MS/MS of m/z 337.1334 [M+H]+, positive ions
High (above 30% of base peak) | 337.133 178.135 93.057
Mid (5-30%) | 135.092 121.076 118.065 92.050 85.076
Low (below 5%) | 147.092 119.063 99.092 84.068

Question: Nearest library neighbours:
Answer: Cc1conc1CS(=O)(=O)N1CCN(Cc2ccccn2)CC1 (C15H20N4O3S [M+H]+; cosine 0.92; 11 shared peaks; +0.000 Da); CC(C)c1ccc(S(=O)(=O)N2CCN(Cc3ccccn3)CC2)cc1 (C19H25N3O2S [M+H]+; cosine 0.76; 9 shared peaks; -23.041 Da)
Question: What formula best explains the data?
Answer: C15H20N4O3S
Question: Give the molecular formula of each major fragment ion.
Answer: 178.135 C10H16N3+; 135.092 C8H11N2+; 121.076 C7H9N2+; 118.065 C8H8N+; 93.057 C6H7N+; 92.050 C6H6N+; 85.076 C4H9N2+; 84.068 C4H8N2+
Question: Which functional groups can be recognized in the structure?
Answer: tertiary amine, sulfonamide, pyridine, piperazine
Question: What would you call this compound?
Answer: 1-[(5-methyl-1,2-oxazol-3-yl)methanesulfonyl]-4-[(pyridin-2-yl)methyl]piperazine
Question: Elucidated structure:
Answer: O=S(=O)(Cc1cc(C)on1)N1CCN(Cc2ccccn2)CC1
Question: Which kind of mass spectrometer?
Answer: Bruker timsTOF Pro 2
Question: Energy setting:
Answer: stepped 20/40/60 eV
Question: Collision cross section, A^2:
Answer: 175.8
